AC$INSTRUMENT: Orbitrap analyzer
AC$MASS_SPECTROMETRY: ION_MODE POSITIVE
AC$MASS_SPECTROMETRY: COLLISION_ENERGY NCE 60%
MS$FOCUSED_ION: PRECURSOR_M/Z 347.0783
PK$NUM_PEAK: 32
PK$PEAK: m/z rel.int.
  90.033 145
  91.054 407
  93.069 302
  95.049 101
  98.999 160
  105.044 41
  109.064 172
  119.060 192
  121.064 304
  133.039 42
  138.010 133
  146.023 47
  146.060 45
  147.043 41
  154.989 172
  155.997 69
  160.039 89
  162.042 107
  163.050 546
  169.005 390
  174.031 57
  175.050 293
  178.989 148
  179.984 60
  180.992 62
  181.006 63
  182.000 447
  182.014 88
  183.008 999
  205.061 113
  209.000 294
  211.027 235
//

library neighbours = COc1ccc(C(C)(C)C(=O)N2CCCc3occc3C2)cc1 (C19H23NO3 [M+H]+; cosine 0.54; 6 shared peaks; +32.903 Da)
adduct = [M+H]+
candidate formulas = C17H15ClN2O4 (-2.9 ppm), C14H15FO9 (+2.9 ppm), C12H17F3O6S (+3.6 ppm), C10H20ClN2O7P (+3.9 ppm); 54 CHNOPSFCl formulas within 5 ppm
formula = C17H15ClN2O4
fragments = 182.000 C8H5ClNO2+; 163.050 C8H7N2O2+; 91.054 C7H7+
smiles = Cc1ccc(OCC(=O)NN=Cc2cc3c(cc2Cl)OCO3)cc1
name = N'-[(6-chloro-1,3-benzodioxol-5-yl)methylene]-2-(4-methylphenoxy)acetohydrazide
